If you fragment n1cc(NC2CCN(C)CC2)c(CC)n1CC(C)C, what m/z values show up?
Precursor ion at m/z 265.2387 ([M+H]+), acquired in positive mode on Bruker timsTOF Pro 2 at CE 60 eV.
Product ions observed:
68.049	2
70.065	73
77.038	2
79.054	3
80.049	2
81.057	6
82.064	12
83.074	12
96.082	16
98.096	100
